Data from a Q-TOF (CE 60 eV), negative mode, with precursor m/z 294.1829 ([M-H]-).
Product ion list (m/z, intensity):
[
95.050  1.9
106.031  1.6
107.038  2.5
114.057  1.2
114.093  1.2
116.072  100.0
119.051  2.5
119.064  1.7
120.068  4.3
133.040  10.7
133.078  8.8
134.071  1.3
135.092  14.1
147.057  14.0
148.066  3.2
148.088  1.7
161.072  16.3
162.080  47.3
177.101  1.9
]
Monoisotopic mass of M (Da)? 295.1896
Precursor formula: C15H24N3O3-
Propose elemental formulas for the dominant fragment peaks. 162.080 C9H10N2O-; 161.072 C9H9N2O-; 147.057 C8H7N2O-; 135.092 C8H11N2-; 116.072 C5H10NO2-
Assignment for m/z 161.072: C9H9N2O-
Loss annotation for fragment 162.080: C6H14NO2
What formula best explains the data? C15H25N3O3
rdbe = 5
Functional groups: carboxylic acid; amide; pyrazole
SMILES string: CCCN(CC(=O)O)C(=O)Cc1c(CC)nn(C)c1CC
